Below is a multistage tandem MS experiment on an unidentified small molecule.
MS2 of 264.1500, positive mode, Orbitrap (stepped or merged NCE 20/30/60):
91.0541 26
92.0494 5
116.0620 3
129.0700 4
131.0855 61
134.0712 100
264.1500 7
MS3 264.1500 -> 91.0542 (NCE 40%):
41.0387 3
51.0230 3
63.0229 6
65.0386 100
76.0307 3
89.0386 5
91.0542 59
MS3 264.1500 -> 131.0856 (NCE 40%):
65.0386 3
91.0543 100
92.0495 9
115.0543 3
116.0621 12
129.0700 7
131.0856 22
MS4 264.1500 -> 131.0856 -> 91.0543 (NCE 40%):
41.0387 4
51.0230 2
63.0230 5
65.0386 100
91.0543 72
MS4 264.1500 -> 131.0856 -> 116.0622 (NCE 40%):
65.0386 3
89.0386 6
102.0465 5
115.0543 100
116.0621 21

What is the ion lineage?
C17H18N3+ -(C10H11N3)-> C7H7+
C17H18N3+ -(C7H7N3)-> C10H11+ -(C3H4)-> C7H7+
C17H18N3+ -(C7H7N3)-> C10H11+ -(CH3)-> C9H8+
ADDUCT	[M+H]+
FORMULA	C17H17N3
SMILES	c1cccc2nc(NC3CCCc4ccccc43)[nH]c12
